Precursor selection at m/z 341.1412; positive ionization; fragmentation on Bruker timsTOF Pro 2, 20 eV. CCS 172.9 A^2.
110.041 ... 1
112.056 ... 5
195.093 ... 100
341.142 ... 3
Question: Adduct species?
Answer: [M+H]+
Question: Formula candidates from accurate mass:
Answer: C18H17FN4O2 (+1.1 ppm), C11H25N4O4PS (+1.5 ppm), C14H25FO6S (-4.9 ppm), C14H26Cl2N2O3 (+5.5 ppm), C12H21F5O5 (+8.8 ppm); 59 CHNOPSFCl formulas within 10 ppm
Question: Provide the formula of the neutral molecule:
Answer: C18H17FN4O2
Question: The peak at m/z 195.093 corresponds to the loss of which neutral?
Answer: C8H6N2O
Question: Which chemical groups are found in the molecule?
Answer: tertiary amine; benzene ring; pyridine; morpholine; aryl fluoride
Question: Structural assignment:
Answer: Fc1cncc(CN2CCOCC2c2nc(-c3ccccc3)no2)c1
